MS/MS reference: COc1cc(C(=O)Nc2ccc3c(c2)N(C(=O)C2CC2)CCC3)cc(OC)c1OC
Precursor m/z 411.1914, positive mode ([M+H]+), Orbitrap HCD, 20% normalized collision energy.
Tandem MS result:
**below 5%** 154.0615	343.1641	393.1799
**5-30%** 169.0044	169.0853	195.0646	243.1122
**above 30% of base peak** 411.1912
